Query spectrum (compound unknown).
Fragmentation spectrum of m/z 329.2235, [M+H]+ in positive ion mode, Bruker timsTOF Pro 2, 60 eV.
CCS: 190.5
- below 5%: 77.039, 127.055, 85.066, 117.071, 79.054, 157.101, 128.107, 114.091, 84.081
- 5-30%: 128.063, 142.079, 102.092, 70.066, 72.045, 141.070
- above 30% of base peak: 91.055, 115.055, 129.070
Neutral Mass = 328.2151
Precursor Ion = C20H29N2O2+
Diagnostic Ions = 91.055 = benzyl/tropylium, 77.039 = phenyl, 70.066 = pyrrolinium (proline/pyrrolidine immonium)
Formula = C20H28N2O2
Groups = amide; benzene ring; pyrrolidine
Name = 2,2-dimethyl-N-{3-oxo-3-[2-(2-phenylethenyl)pyrrolidin-1-yl]propyl}propanamide
Smiles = C(CNC(=O)C(C)(C)C)C(=O)N1CCCC1C=Cc1ccccc1
